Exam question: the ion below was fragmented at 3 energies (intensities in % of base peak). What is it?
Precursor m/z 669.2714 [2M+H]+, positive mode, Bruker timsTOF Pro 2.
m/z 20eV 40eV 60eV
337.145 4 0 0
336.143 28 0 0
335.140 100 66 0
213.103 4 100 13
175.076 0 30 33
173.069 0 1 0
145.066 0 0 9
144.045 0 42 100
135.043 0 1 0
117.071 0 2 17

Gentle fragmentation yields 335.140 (C20H19N2O3+) as the main ion, while stronger fragmentation makes 144.045 (C9H6NO+) the main ion.
1. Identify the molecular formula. C20H18N2O3
2. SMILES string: N#CCc1cccc(C(=O)N2CCCC2c2ccc3c(c2)OCO3)c1
